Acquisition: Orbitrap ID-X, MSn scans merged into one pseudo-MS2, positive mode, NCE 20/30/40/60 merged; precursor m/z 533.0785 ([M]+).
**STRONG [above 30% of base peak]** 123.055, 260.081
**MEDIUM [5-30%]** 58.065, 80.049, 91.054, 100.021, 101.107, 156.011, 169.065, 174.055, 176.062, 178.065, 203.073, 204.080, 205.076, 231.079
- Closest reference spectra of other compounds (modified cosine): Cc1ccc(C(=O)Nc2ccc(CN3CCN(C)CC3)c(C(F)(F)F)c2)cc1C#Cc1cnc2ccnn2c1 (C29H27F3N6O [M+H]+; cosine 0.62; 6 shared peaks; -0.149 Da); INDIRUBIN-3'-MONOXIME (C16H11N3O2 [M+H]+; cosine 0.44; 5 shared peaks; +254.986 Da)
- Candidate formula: C22H21N4O8S2+
- Diagnostic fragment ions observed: 91.054 = benzyl/tropylium
- What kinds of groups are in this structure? carboxylic acid; amide; lactam; sulfonic acid; thioether; benzene ring; pyridine
- Proposed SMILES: NC(=O)c1cc[n+](CC2=C(C(=O)O)N3C(=O)C(NC(=O)C(c4ccccc4)S(=O)(=O)O)C3SC2)cc1
- What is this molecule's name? cefsulodin
